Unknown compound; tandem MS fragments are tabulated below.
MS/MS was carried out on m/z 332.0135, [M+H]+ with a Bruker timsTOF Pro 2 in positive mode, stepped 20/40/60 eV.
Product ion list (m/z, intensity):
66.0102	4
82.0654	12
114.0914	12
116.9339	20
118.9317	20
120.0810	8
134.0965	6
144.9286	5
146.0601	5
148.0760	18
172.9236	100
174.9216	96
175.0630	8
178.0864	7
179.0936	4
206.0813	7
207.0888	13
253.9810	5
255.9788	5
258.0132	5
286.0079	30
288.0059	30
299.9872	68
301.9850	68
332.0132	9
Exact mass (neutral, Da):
331.0055
Give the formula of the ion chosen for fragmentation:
C12H15BrNO5+
Base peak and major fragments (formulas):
299.9872 C11H11BrNO4+; 286.0079 C11H13BrNO3+; 207.0888 C11H13NO3+; 175.0630 C10H9NO2+; 172.9236 C5H2BrO2+; 116.9339 C3H2Br+; 114.0914 C6H12NO+; 82.0654 C5H8N+
Which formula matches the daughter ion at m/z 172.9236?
C5H2BrO2+
Can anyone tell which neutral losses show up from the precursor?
CH4O (methanol) to 299.9872, CH2O2 (formic acid (or H2O + CO)) to 286.0079
Which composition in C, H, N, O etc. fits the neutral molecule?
C12H14BrNO5
RDBE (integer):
6
Functional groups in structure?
carboxylic acid, amide, methoxy, pyrrolidine, furan, aryl bromide
Record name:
1-(5-bromofuran-3-carbonyl)-2-(methoxymethyl)pyrrolidine-2-carboxylic acid
Give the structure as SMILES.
COCC1(C(=O)O)CCCN1C(=O)c1coc(Br)c1
